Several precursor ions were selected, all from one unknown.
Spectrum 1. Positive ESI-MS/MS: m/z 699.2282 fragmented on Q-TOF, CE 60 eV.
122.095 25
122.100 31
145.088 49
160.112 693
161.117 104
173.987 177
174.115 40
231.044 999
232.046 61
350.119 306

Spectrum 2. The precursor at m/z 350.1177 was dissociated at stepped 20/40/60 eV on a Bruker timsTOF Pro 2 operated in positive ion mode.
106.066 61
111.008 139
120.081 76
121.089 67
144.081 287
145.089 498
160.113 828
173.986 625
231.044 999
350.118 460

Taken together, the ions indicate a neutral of 349.1105 from 699.2282 as [2M+H]+; 349.1104 from 350.1177 as [M+H]+.
FORMULA	C16H19N3O4S
FRAGMENTS	from the [M+H]+ precursor, 173.986 C5H4NO4S+, 160.113 C11H14N+, 145.089 C10H11N+, 144.081 C10H10N+, 120.081 C8H10N+
SMILES	CC1CN(C)c2ccccc2CN1C(=O)c1ccc(S(N)(=O)=O)o1
NAME	5-(1,3-dimethyl-2,3,4,5-tetrahydro-1H-1,4-benzodiazepine-4-carbonyl)furan-2-sulfonamide
